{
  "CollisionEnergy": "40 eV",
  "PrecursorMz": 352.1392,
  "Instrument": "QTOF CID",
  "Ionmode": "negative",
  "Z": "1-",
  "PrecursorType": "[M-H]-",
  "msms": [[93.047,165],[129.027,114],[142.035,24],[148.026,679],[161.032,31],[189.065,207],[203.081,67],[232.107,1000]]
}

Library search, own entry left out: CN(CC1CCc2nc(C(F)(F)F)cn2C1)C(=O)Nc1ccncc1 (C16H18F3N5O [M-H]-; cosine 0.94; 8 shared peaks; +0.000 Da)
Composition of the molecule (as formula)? C16H18F3N5O
Which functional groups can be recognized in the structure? urea, pyridine, imidazole, trifluoromethyl
Which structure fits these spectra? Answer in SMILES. CN(CC1CCc2nc(C(F)(F)F)cn2C1)C(=O)Nc1cccnc1
